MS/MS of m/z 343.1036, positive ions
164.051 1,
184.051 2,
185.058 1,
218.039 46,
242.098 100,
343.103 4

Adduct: [M+H]+
Neutral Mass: 342.0951
Formula: C17H15FN4OS
Smiles: Cc1cc(NC(=O)c2ccccc2CSc2nnc[nH]2)ccc1F
Instrument: Bruker timsTOF Pro 2
Collision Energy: 20 eV
Ccs: 184.0
